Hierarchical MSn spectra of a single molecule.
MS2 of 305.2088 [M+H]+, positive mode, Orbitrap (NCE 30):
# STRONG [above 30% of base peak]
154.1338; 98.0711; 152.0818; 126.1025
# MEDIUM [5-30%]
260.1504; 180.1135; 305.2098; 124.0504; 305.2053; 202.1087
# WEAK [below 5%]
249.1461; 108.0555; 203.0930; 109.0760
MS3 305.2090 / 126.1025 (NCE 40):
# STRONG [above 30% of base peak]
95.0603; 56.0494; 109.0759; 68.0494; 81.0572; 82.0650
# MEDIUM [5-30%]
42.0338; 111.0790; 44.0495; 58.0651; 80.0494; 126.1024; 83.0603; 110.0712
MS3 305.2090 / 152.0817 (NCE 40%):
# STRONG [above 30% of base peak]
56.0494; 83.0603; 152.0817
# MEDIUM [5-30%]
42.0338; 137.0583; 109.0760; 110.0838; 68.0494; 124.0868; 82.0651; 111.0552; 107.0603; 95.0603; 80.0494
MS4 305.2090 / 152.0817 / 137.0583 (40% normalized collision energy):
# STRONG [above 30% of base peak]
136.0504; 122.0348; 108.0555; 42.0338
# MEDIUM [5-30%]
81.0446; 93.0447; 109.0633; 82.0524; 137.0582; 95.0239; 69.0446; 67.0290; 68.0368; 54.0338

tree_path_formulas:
C15H25N6O+, minus C9H13N3O gives C6H12N3+
C15H25N6O+, minus C8H15N3 gives C7H10N3O+, minus CH3 gives C6H7N3O+
Formula	C15H24N6O
Smiles	CCC(C)n1nc(NC(=O)Nc2c(C)nn(C)c2C)cc1C
